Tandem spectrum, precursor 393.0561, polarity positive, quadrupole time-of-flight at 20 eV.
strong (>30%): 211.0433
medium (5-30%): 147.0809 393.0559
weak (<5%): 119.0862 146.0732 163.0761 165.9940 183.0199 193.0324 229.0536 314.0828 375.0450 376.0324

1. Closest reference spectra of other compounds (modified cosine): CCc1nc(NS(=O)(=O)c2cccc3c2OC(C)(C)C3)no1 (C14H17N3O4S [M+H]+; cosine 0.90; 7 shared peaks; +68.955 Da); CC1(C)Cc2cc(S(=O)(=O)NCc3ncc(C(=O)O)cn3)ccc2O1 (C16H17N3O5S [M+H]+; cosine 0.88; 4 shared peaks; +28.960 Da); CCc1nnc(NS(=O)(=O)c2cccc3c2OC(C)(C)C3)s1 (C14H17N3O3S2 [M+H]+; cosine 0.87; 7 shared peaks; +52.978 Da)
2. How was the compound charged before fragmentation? [M+H]+
3. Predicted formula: C15H15F3N2O3S2
4. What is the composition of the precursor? C15H16F3N2O3S2+
5. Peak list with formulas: 211.0433 C10H11O3S+; 147.0809 C10H11O+
6. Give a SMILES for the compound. CC1(C)Cc2cccc(S(=O)(=O)NCc3nc(C(F)(F)F)cs3)c2O1
7. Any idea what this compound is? 2,2-dimethyl-N-{[4-(trifluoromethyl)-1,3-thiazol-2-yl]methyl}-2,3-dihydro-1-benzofuran-7-sulfonamide
